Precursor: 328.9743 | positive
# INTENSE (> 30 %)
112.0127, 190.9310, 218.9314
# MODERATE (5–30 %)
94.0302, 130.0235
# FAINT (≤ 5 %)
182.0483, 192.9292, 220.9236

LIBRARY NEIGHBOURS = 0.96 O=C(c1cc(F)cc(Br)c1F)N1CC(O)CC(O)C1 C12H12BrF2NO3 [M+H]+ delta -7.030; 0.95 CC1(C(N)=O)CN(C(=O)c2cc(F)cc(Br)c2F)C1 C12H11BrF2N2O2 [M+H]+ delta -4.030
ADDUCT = [M+H]+
NEUTRAL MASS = 327.9659
FORMULA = C12H7BrF2N2O2
RDBE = 9
SMILES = c1cnc(NC(=O)c2cc(F)c(F)cc2Br)c(O)c1
INSTRUMENT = Bruker timsTOF Pro 2
COLLISION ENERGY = 60 eV
CCS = 156.6
